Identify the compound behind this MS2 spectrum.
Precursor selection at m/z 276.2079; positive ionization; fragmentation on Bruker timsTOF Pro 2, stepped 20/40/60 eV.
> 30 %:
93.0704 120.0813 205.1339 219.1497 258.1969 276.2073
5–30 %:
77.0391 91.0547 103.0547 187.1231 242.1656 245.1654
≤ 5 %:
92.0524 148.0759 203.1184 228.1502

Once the [M+H]+ adduct is accounted for, M = 276.2079 - 1.0073 = 275.2006 Da.
Only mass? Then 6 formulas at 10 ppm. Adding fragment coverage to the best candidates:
C13H26FN3O2 -1.0 ppm, 25%
C16H25N3O +3.1 ppm, 94%
C9H22FN9 +8.7 ppm, 11%
C13H29N3OS -9.1 ppm, 1%
The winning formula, C16H25N3O, shows a +3.1 ppm deviation and RDBE 6.
Key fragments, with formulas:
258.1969 C16H24N3+, loss of water (H2O)
242.1656 C15H20N3+, loss of CH6O
219.1497 C13H19N2O+, loss of C3H7N
205.1339 C12H17N2O+, loss of C4H9N
120.0813 C8H10N+, loss of C8H16N2O
93.0704 C7H9+, loss of C9H17N3O
91.0547 C7H7+, loss of C9H19N3O
For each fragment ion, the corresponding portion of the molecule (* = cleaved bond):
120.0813 *c1cccc(C(C)C)n1
Match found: C16H25N3O / CC(C)c1cccc(C(=O)N2CC(C)N(C)C(C)C2)n1
